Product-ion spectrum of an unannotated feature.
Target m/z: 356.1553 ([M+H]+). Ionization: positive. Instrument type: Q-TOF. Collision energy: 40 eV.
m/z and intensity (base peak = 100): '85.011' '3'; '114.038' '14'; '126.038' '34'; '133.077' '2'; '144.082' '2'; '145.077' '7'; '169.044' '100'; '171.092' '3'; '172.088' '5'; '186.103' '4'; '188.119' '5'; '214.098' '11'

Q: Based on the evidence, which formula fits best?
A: C18H21N5OS
Q: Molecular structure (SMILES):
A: Cc1nc(C)c(CNC(=O)N2CCN(c3ccccc3C#N)CC2)s1
